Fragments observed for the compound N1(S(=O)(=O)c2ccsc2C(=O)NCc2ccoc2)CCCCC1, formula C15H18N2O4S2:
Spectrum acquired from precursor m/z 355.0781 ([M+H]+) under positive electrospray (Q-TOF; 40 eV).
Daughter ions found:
strong (>30%): 81.035
medium (5-30%): 83.074 86.097 174.953 258.026
weak (<5%): 84.082 98.061 189.964 201.963
CCS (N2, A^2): 177.4
